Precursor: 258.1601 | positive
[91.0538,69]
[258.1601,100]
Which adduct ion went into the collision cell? [M+H]+. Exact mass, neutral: 257.1528. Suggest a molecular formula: C15H19N3O. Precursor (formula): C15H20N3O+. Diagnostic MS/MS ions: 91.0538 = benzyl/tropylium. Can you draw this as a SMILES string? c1ccc(CNc2nnc(CC3CCCC3)o2)cc1. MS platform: Orbitrap ID-X. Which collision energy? NCE 20%.
